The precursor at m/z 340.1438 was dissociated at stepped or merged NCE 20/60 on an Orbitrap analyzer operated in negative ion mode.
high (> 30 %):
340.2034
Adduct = [M+Cl]-
Candidate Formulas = C9H23N9OS (-0.7 ppm), C16H23N3O3 (+1.5 ppm), C13H24FN3O4 (-2.2 ppm), C15H28ClNO3 (-4.5 ppm); 8 CHNOPSFCl formulas within 5 ppm
Formula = C16H23N3O3
Precursor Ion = C16H23ClN3O3-
